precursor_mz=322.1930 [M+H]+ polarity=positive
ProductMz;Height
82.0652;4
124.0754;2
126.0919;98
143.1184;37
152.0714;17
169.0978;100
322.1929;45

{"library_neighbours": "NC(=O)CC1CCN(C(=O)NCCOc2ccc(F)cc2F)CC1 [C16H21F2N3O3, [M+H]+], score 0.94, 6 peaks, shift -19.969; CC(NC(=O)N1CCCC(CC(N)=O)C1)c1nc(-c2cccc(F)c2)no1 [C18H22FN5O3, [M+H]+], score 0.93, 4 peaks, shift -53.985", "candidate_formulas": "C19H28ClNO (-0.7 ppm), C17H24FN3O2 (+1.5 ppm), C15H29FNO3P (-3.7 ppm), C12H27N5O3S (+7.0 ppm); 17 CHNOPSFCl formulas within 10 ppm", "formula": "C17H24FN3O2", "precursor_ion": "C17H25FN3O2+", "fragments": "169.0978 C8H13N2O2+; 152.0714 C8H10NO2+; 143.1184 C7H15N2O+; 126.0919 C7H12NO+; 82.0652 C5H8N+", "name": "4-(carbamoylmethyl)-N-[3-(3-fluorophenyl)propyl]piperidine-1-carboxamide", "smiles": "NC(=O)CC1CCN(C(=O)NCCCc2cccc(F)c2)CC1", "instrument": "Bruker timsTOF Pro 2", "collision_energy": "20 eV", "ccs": "170.2"}
